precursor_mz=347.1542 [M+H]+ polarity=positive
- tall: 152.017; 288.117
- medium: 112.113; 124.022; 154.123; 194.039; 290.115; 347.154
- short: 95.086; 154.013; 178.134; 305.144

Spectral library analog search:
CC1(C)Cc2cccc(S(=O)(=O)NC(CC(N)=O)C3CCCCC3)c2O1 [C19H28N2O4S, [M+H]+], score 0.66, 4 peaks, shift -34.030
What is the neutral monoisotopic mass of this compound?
346.1463
Formula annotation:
C17H22N4O2S
Product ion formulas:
288.117 C15H18N3OS+, 194.039 C8H8N3OS+, 154.123 C9H16NO+, 124.022 C6H6NS+, 112.113 C7H14N+, 95.086 C7H11+
Substructures:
amide; thiazole
Identify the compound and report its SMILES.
CC(=O)NC1(c2noc(-c3scnc3C3CC3)n2)CCCCCC1
Instrument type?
Bruker timsTOF Pro 2
Which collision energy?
20 eV
CCS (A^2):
182.1
